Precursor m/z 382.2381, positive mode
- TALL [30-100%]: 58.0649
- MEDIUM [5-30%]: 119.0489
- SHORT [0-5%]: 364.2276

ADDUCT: [M+H]+
CANDIDATE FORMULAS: C15H33FN5O3P (+0.8 ppm), C24H31NO3 (+1.1 ppm), C22H33F2NS (+1.7 ppm), C19H31F4NO2 (+4.5 ppm); 18 CHNOPSFCl formulas within 5 ppm
FORMULA: C24H31NO3
FRAGMENTS: 119.0489 C8H7O+; 58.0649 C3H8N+
CLASS: Phenylpropanoids and polyketides / Depsides and depsidones
NAME: Ansofaxine
SMILES: Cc1ccc(C(=O)Oc2ccc(C(CN(C)C)C3(O)CCCCC3)cc2)cc1
INSTRUMENT: Orbitrap ID-X
COLLISION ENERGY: NCE 30
